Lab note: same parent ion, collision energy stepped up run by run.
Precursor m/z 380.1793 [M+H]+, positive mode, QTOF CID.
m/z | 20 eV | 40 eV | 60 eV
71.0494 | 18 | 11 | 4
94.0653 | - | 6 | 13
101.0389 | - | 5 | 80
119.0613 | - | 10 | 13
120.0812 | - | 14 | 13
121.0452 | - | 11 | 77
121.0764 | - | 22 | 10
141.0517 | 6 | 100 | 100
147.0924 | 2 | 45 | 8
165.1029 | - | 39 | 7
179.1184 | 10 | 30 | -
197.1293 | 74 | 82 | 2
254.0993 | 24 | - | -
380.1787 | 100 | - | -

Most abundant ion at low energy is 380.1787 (C19H24F2N3O3+); at high energy it is 141.0517 (C8H7F2+).
Annotated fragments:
254.0993 C13H14F2NO2+; 179.1184 C10H15N2O+; 141.0517 C8H7F2+; 121.0764 C7H9N2+; 121.0452 C8H6F+; 120.0812 C8H10N+; 101.0389 C8H5+; 94.0653 C6H8N+
Candidate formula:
C19H23F2N3O3
Top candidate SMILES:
COCCn1cc(C2OCCC2C(=O)NCCc2c(F)cccc2F)cn1
